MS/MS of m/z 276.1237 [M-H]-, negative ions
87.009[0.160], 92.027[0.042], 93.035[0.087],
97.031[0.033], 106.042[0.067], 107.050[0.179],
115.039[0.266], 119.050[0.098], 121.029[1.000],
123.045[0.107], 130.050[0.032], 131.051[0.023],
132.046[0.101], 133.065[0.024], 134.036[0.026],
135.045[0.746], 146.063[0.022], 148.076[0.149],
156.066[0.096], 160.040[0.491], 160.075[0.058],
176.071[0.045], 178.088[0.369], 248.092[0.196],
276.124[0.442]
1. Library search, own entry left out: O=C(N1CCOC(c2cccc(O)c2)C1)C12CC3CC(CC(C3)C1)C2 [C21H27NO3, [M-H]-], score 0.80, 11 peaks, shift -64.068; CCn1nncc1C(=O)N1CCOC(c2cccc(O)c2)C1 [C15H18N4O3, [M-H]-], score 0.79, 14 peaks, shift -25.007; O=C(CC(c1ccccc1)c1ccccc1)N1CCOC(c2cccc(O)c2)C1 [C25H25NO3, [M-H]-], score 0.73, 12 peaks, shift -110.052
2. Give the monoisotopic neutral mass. 277.1314
3. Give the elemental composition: C15H19NO4
4. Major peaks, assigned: 178.088 C10H12NO2-, 160.040 C9H6NO2-, 135.045 C8H7O2-, 121.029 C7H5O2-, 115.039 C5H7O3-
5. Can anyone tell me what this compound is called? 3-{4-[(2R)-oxolane-2-carbonyl]morpholin-2-yl}phenol
6. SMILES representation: O=C(C1CCCO1)N1CCOC(c2cccc(O)c2)C1
7. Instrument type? Bruker timsTOF Pro 2
8. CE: 40 eV
9. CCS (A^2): 170.5
